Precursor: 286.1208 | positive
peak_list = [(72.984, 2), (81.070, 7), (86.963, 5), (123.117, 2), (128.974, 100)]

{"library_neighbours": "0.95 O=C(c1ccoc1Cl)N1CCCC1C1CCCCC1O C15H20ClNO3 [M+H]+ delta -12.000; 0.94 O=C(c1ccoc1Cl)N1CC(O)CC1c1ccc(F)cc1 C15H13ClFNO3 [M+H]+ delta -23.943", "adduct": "[M+H]+", "neutral_mass": "285.1132", "formula": "C14H20ClNO3", "smiles": "CC(C)CC1(CO)CCCN1C(=O)c1ccoc1Cl", "instrument": "Bruker timsTOF Pro 2", "collision_energy": "40 eV", "ccs": "161.3"}
